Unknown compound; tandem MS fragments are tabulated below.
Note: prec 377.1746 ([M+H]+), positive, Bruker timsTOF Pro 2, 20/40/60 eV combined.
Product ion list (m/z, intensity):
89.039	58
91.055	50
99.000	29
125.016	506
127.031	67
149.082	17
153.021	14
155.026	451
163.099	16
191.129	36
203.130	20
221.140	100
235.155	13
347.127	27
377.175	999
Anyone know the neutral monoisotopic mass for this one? 376.1666
Ion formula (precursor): C19H26ClN4O2+
Propose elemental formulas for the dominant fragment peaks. 221.140 C11H17N4O+; 191.129 C10H15N4+; 155.026 C8H8ClO+; 127.031 C7H8Cl+; 125.016 C7H6Cl+; 91.055 C7H7+; 89.039 C7H5+
Peak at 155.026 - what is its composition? C8H8ClO+
Neutral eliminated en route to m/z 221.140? C8H9ClO
Any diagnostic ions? 125.016 = chlorobenzyl; 91.055 = benzyl/tropylium
Elemental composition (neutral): C19H25ClN4O2
Calc. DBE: 9
Contained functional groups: alcohol; methoxy; aniline nitrogen; benzene ring; piperidine; pyrimidine; aryl chloride
SMILES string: COc1ccc(Cl)cc1CN(C)c1cc(N2CCCC(CO)C2)ncn1
